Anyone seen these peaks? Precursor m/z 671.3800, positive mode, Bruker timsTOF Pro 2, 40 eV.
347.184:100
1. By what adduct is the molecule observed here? [2M+Na]+
2. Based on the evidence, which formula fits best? C19H24N4O
3. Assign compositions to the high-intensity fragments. 347.184 C19H24N4NaO+
